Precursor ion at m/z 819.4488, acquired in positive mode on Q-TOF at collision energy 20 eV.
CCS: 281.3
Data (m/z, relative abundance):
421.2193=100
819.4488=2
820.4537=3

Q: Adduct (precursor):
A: [2M+Na]+
Q: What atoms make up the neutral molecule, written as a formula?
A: C20H29F3N4O
